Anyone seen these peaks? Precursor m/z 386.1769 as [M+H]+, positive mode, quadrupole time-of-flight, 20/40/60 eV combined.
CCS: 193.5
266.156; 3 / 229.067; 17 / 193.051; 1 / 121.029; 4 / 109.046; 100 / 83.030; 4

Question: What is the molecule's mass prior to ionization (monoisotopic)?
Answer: 385.1689
Question: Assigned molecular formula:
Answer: C22H24FNO4
Question: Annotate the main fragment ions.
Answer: 229.067 C14H10FO2+, 109.046 C7H6F+
Question: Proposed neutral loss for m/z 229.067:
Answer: C8H15NO2
Question: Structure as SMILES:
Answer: CC(OC(=O)c1ccccc1OCc1ccc(F)cc1)C(=O)NC1CCCC1
Question: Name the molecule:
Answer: 1-(cyclopentylcarbamoyl)ethyl 2-[(4-fluorophenyl)methoxy]benzoate
